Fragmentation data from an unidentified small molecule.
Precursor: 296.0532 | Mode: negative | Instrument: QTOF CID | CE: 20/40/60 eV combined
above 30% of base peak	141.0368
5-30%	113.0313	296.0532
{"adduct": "[M-H]-", "formula": "C12H15N3O2S2", "smiles": "CCCc1nnc(SCc2ccc(C(=O)OC)s2)[nH]1"}
